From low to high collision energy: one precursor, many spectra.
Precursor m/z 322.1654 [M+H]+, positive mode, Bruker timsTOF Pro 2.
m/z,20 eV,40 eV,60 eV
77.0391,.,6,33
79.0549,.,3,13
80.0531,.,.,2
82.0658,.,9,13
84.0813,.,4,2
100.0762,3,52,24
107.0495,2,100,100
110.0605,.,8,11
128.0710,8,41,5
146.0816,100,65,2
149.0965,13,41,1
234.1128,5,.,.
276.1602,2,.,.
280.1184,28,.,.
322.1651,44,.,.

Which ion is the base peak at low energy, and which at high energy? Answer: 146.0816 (C6H12NO3+) and 107.0495 (C7H7O+), respectively.
{"formula": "C17H23NO5", "smiles": "CC(C)Oc1cccc(CC(=O)N2CCCC(O)(C(=O)O)C2)c1", "name": "3-hydroxy-1-{2-[3-(propan-2-yloxy)phenyl]acetyl}piperidine-3-carboxylic acid"}
